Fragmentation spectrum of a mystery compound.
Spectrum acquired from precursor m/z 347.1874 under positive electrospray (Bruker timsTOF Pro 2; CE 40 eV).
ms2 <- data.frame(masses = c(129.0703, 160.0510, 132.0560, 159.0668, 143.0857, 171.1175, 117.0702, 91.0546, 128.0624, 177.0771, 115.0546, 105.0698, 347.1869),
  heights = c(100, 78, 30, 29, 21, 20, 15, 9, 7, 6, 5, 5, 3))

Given [M+H]+, one obtains M = 347.1874 - 1.0073 = 346.1801 Da.
Note: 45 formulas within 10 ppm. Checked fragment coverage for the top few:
C18H23FN4O2 -1.1 ppm, 100%
C21H22N4O +2.2 ppm, 100%
C16H22F4N4 +6.0 ppm, 67%
C14H19FN10 +6.7 ppm, 76%
C18H26N4OS -7.5 ppm, 100%
Parsimony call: C21H22N4O (+2.2 ppm, RDBE 13) beats C18H23FN4O2, which covers the fragments equally but needs more heteroatom kinds.
Annotated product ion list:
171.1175 C13H15+, loss of C8H8N4O
160.0510 C8H6N3O+, loss of C13H17N
159.0668 C8H7N4+, loss of C13H16O
143.0857 C11H11+, loss of C10H12N4O
132.0560 C7H6N3+, loss of C14H17NO
129.0703 C10H9+, loss of C11H14N4O
117.0702 C9H9+, loss of C12H14N4O
Structural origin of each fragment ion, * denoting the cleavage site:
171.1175 *C1C2CCC1Cc1ccccc1C2
160.0510 *C(=O)c1ccnc2c1ncn2C
132.0560 *c1ccnc2c1ncn2C
These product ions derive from Cn1cnc2c(C(=O)NC3C4CCC3Cc3ccccc3C4)ccnc21, molecular formula C21H22N4O.
